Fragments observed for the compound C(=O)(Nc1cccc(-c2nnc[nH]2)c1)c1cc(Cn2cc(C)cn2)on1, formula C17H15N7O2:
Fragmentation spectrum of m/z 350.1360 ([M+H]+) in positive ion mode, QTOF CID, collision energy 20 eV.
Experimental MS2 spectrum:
**0-5%** 159.067, 268.084
**5-30%** 95.061, 240.088
**30-100%** 164.082, 187.062, 350.136
CCS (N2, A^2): 179.0
